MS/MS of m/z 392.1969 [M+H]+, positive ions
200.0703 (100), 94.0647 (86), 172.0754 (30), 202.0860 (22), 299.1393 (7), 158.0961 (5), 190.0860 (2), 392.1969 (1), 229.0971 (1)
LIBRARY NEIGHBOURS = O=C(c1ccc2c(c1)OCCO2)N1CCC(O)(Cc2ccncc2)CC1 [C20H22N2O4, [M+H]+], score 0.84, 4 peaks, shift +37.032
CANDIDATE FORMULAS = C23H25N3O3 (+0.1 ppm), C16H30F4NO3P (-0.8 ppm), C13H23F2N9O3 (+1.1 ppm), C16H25N9OS (-1.7 ppm), C16H31ClN5O2P (-2.0 ppm); 38 CHNOPSFCl formulas within 5 ppm
FORMULA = C23H25N3O3
GROUPS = amide; alcohol; methoxy; benzene ring; pyridine; piperidine
SMILES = COc1ccc2cc(C(=O)N3CCC(O)(Cc4ccncc4)CC3)c(C)nc2c1
INSTRUMENT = Orbitrap ID-X
COLLISION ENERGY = NCE 45%
